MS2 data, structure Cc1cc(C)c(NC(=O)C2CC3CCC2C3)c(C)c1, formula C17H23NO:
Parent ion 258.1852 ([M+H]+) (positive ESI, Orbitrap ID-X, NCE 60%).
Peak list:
Abundant, above 30% of base peak: [95.085 [C7H11+], 136.112 [C9H14N+]]
Less abundant, 5-30%: [67.054 [C5H7+], 121.088 [C8H11N+]]
Low abundance, below 5%: [55.054 [C4H7+], 93.070 [C7H9+], 119.085 [C9H11+]]
